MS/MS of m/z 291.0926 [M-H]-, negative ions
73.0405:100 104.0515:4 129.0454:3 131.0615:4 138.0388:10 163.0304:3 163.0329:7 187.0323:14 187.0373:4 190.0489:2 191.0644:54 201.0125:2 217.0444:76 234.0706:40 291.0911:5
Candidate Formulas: C13H16N4O2S (+1.6 ppm), C9H16N4O7 (-6.9 ppm), C9H18F2O8 (+9.9 ppm); 40 CHNOPSFCl formulas within 10 ppm
Formula: C13H16N4O2S
Fragments: 234.0706 C11H12N3OS-, 217.0444 C11H9N2OS-, 191.0644 C10H11N2S-, 187.0323 C10H7N2S-, 163.0329 C8H7N2S-, 138.0388 C7H8NS-, 104.0515 C7H6N-, 73.0405 C2H5N2O-
Groups: amide; imide; nitrile; urea; thioether; pyridine
Smiles: CNC(=O)NC(=O)C(C)Sc1nc(C)cc(C)c1C#N
Instrument: Bruker timsTOF Pro 2
Collision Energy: 20/40/60 eV combined
Ccs: 169.9
